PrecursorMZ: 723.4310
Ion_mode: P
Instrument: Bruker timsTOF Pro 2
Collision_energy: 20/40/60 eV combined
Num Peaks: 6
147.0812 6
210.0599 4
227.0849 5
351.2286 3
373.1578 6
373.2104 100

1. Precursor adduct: [2M+Na]+
2. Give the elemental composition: C19H30N2O4
3. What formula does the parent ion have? C38H60N4NaO8+
4. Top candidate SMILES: CC1CN(C(=O)C2CCCN(C(=O)C3CC3)C2)CC2(CCCOC2)O1
